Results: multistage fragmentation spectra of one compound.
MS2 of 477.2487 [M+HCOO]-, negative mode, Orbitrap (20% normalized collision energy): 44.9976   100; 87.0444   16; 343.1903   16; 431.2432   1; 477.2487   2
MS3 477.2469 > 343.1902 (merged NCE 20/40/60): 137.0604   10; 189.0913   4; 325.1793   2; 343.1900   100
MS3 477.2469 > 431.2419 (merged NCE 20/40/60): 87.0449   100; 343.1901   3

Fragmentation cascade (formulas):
C26H37O8- -(C5H10O4)-> C21H27O4-
C26H37O8- -(CH2O2)-> C25H35O6-
- What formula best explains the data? C25H36O6
- Assign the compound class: Lipids and lipid-like molecules > Steroids and steroid derivatives > Hydroxysteroids
- SMILES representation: CCCC(=O)OC1(C(=O)CO)CCC2C3CCC4=CC(=O)CCC4(C)C3C(O)CC21C
- What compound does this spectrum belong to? hydrocortisone butyrate
